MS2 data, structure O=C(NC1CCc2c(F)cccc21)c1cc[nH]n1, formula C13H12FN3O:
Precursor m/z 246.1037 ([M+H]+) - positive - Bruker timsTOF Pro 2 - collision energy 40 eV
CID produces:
	95.023: 28% = C4H3N2O+
	115.054: 43% = C9H7+
	135.061: 100% = C9H8F+
